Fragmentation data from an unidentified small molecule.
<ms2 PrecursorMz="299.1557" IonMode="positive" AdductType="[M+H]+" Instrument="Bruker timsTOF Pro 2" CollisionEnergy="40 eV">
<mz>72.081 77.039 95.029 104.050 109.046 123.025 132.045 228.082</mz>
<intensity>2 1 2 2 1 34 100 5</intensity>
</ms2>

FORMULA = C18H19FN2O
SMILES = O=C(Nc1ccccc1CN1CCCC1)c1ccccc1F
